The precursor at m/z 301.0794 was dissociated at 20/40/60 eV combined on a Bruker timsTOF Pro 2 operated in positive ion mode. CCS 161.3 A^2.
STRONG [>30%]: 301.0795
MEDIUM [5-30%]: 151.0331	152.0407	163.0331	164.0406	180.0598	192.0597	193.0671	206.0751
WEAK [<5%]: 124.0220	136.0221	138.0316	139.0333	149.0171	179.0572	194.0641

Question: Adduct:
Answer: [M+H]+
Question: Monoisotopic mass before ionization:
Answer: 300.0715
Question: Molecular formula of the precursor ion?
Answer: C11H17N4O2S2+
Question: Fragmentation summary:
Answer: 206.0751 C10H12N3S+; 192.0597 C9H10N3S+; 180.0598 C8H10N3S+; 164.0406 C8H8N2S+; 163.0331 C8H7N2S+; 151.0331 C7H7N2S+; 149.0171 C7H5N2S+
Question: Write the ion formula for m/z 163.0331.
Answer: C8H7N2S+
Question: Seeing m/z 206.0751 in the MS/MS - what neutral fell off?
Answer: CH5NO2S
Question: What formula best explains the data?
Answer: C11H16N4O2S2
Question: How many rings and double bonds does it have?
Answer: 6
Question: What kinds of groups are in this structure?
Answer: sulfonamide, thiophene, pyrimidine
Question: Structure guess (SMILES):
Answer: c1(C)nc(NCCNS(C)(=O)=O)c2c(C)csc2n1
